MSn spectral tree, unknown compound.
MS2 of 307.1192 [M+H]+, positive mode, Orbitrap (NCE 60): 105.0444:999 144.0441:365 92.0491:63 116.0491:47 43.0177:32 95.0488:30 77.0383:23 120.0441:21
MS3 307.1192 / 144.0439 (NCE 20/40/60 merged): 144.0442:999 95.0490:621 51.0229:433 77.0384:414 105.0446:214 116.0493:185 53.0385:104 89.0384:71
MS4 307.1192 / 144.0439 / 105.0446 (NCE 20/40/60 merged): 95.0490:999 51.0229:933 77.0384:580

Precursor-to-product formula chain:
C17H15N4O2+, minus C8H9N3O gives C9H6NO+
1. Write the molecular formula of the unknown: C17H14N4O2
2. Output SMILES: Cc1onc(-c2ccccc2)c1C(=O)NN=Cc1ccncc1
